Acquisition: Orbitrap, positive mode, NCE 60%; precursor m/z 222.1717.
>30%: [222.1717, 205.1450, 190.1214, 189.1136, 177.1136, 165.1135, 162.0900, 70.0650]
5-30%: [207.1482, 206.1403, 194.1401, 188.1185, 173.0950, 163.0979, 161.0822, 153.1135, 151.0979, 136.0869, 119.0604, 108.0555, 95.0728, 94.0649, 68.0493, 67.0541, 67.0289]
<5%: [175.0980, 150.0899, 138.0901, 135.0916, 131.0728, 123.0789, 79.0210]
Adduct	[M+H]+
Neutral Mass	221.1640
Precursor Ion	C11H20N5+
Fragments	205.1450 C11H17N4+, 190.1214 C10H14N4+, 189.1136 C10H13N4+, 177.1136 C9H13N4+, 162.0900 C8H10N4+
Neutral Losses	H3N (ammonia) to 205.1450
Diagnostic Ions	70.0650 = pyrrolinium (proline/pyrrolidine immonium)
Formula	C11H19N5
Rdbe	5
Class	Organonitrogen compounds / Amines
Groups	primary amine, aniline nitrogen, pyrrolidine, pyrimidine
Smiles	CC(C)c1cc(N2CCC(N)C2)nc(N)n1
